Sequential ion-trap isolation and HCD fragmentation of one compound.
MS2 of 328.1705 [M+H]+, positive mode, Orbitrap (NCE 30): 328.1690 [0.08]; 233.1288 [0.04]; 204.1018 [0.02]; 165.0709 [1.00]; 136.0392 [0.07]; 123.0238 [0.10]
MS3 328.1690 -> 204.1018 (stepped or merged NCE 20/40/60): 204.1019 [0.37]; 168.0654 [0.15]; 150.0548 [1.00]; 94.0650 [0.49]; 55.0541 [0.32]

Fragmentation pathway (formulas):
C20H23FNO2+ -(C8H9F)-> C12H14NO2+
Question: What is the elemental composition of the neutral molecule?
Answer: C20H22FNO2
Question: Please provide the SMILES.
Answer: C1COC(c2ccccc2)CN1CCCC(=O)c1ccc(F)cc1
